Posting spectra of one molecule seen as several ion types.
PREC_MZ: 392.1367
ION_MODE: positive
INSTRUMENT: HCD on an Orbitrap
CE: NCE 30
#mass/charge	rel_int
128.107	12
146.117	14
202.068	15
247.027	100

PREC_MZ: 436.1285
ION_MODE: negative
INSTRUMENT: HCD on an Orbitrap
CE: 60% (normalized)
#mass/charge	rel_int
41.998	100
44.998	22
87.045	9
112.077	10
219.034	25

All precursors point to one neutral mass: 391.1294 from 392.1367 as [M+H]+; 391.1303 from 436.1285 as [M+HCOO]-.
Deduce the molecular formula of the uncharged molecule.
C19H22ClN3O4
Determine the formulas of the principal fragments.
from the [M+H]+ precursor, 247.027 C12H8ClN2O2+, 146.117 C7H16NO2+, 128.107 C7H14NO+
Candidate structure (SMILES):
COCC1(O)CCN(C(=O)Nc2ccnc(Oc3ccccc3Cl)c2)CC1
